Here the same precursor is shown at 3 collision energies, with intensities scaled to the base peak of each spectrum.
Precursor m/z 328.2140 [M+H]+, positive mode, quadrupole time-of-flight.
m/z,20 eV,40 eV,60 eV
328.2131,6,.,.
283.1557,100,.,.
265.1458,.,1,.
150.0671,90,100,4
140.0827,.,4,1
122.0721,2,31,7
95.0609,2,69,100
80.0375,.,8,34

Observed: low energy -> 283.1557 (C16H19N4O+) base peak; high energy -> 95.0609 (C5H7N2+) base peak.
Question: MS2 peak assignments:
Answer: 283.1557 C16H19N4O+, 150.0671 C7H8N3O+, 122.0721 C6H8N3+, 95.0609 C5H7N2+, 80.0375 C4H4N2+
Question: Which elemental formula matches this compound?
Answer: C18H25N5O
Question: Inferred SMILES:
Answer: Cc1ccc(C(CNC(=O)c2cnc(N(C)C)cn2)N(C)C)cc1
